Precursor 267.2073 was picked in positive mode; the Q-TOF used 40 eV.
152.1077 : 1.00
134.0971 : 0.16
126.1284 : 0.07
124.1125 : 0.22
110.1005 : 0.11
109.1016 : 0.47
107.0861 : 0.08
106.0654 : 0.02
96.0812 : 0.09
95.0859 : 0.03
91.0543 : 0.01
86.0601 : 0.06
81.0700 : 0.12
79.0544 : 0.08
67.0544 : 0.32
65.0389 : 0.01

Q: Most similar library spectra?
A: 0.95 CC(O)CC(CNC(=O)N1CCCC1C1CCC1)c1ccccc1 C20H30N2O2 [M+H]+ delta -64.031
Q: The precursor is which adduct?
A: [M+H]+
Q: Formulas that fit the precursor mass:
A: C8H26N8S (-0.3 ppm), C12H27FN2O3 (-2.1 ppm), C15H26N2O2 (+2.2 ppm); 5 CHNOPSFCl formulas within 10 ppm
Q: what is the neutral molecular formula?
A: C15H26N2O2
Q: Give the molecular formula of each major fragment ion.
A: 152.1077 C9H14NO+, 134.0971 C9H12N+, 124.1125 C8H14N+, 109.1016 C8H13+, 107.0861 C8H11+, 96.0812 C6H10N+, 81.0700 C6H9+, 67.0544 C5H7+
Q: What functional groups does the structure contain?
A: urea, piperidine
Q: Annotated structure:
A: O=C(NCCC1CCCO1)N1CCCC2CCCC21
